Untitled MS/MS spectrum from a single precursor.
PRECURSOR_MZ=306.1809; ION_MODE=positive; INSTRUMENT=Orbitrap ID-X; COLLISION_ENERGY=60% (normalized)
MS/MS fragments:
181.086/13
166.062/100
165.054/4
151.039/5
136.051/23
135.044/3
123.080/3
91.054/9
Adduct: [M+H]+
Formula: C16H23N3O3
Smiles: COc1ccc(CNCCCn2ccnc2)c(OC)c1OC
